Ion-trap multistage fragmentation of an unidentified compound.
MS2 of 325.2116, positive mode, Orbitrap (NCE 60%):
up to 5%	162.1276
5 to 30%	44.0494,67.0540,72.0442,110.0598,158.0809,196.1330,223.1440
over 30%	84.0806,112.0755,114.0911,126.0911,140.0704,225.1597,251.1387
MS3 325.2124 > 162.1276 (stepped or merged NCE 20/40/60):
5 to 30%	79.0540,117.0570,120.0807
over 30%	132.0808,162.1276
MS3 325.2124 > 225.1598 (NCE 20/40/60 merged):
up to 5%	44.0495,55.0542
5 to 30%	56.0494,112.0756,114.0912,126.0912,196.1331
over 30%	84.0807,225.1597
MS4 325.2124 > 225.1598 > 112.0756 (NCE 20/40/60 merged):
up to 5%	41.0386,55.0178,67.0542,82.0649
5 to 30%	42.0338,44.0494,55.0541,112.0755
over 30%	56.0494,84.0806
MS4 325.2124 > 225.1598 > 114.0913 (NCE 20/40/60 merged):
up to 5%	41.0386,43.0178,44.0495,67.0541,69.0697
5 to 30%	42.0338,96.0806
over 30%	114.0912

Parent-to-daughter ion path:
C17H29N2O4+ -(C6H13NO4)-> C11H16N+
C17H29N2O4+ -(C5H8O2)-> C12H21N2O2+ -(C6H11NO)-> C6H10NO+
C17H29N2O4+ -(C5H8O2)-> C12H21N2O2+ -(C6H9NO)-> C6H12NO+
Determine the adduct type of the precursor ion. [M+H]+
Elemental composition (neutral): C17H28N2O4
Canonical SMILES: N1(C(=O)C2CCCN(C(=O)OC(C)(C)C)C2)CC2COCC2C1
